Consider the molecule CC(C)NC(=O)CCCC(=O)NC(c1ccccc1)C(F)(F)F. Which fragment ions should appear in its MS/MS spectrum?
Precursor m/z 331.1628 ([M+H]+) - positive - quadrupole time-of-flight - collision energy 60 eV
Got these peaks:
strong (>30%): 109.0457 159.0426 [C8H6F3+]
medium (5-30%): 86.0613 [C4H8NO+]
weak (<5%): 128.1079 [C7H14NO+] 139.0360 [C5H6F3O+]
